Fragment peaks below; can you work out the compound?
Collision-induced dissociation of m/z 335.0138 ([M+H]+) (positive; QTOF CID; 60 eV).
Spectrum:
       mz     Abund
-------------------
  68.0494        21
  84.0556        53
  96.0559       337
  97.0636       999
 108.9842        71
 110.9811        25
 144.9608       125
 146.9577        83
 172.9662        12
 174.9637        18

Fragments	144.9608 C6H3Cl2+; 108.9842 C6H2Cl+; 96.0559 C4H6N3+; 84.0556 C3H6N3+
Formula	C11H12Cl2N4O2S
Smiles	Cc1n[nH]c(CN(C)S(=O)(=O)c2cc(Cl)ccc2Cl)n1
